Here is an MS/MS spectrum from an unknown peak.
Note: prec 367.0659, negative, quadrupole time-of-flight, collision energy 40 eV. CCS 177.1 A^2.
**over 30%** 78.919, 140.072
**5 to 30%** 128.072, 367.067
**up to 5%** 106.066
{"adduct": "[M-H]-", "neutral_mass": "368.0736", "precursor_ion": "C16H20BrN2O3-", "fragments": "140.072 C7H10NO2-, 128.072 C6H10NO2-, 78.919 Br-", "diagnostic_ions": "78.919 = bromide", "formula": "C16H21BrN2O3", "rdbe": "7", "groups": "carboxylic acid, amide, tertiary amine, benzene ring, piperidine, aryl bromide", "smiles": "c1cccc(Br)c1CN(C)C(=O)CN1CCCC(C(=O)O)C1", "name": "1-({[(2-bromophenyl)methyl](methyl)carbamoyl}methyl)piperidine-3-carboxylic acid"}
